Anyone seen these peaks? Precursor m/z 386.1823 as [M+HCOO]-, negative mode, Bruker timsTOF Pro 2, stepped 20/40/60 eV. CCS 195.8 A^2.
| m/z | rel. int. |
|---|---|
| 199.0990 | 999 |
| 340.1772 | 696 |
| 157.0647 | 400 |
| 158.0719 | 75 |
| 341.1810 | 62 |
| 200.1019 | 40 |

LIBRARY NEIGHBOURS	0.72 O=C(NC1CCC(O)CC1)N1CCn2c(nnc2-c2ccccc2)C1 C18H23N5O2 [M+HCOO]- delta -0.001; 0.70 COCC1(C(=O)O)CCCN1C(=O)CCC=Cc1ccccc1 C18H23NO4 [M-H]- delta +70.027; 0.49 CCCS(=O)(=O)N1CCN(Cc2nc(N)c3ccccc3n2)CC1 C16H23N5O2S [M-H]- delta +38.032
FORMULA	C18H23N5O2
SMILES	COC1(CNC(=O)N2CCn3c(nnc3-c3ccccc3)C2)CCC1
